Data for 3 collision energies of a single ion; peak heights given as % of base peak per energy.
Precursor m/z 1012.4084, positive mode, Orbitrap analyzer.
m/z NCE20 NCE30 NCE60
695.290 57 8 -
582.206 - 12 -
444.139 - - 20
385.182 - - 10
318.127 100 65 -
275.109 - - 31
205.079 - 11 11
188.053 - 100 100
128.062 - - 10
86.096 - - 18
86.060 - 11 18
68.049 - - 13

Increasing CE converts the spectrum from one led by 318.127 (C16H20N3O2S+) to one led by 188.053 (C11H10NS+).
adduct: [M+H]+
fragments: 318.127 C16H20N3O2S+; 205.079 C11H13N2S+; 188.053 C11H10NS+
formula: C50H62ClN11O6S2
smiles: Cc1nc(Nc2ncc(C(=O)Nc3c(C)cccc3Cl)s2)cc(N2CCN(C(=O)CCCCCCC(=O)NC(C(=O)N3CC(O)CC3C(=O)NCc3ccc(-c4scnc4C)cc3)C(C)(C)C)CC2)n1
